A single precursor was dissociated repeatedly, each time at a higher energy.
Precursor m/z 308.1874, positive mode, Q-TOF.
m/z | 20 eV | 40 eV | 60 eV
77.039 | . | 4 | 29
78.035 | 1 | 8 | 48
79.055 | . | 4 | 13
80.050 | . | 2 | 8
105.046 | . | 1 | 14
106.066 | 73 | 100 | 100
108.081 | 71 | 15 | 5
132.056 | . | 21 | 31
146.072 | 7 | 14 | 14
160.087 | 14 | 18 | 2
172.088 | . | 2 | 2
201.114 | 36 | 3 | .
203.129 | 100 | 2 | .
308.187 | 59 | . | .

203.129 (C11H15N4+) rules the low-energy spectrum, and 106.066 (C7H8N+) rules the high-energy one.
Give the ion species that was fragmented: [M+H]+
Annotate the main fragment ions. 203.129 C11H15N4+, 201.114 C11H13N4+, 160.087 C9H10N3+, 146.072 C8H8N3+, 132.056 C7H6N3+, 108.081 C7H10N+, 106.066 C7H8N+, 105.046 C6H5N2+
Molecular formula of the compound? C18H21N5
Which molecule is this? 2-{4-[1-(pyridin-3-yl)ethyl]-1,4-diazepan-1-yl}pyridine-3-carbonitrile
Structure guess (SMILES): CC(c1cccnc1)N1CCCN(c2ncccc2C#N)CC1
